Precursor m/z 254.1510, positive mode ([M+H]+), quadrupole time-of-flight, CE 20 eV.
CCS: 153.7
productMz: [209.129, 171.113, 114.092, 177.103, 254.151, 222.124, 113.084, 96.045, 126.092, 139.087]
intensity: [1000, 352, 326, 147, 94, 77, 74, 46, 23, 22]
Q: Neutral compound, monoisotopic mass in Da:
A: 253.1426
Q: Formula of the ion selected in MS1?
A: C12H20N3O3+
Q: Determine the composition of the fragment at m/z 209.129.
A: C11H17N2O2+
Q: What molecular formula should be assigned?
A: C12H19N3O3
Q: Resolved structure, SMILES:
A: COCC1(C(N)=O)CCCN1Cc1ncc(C)o1
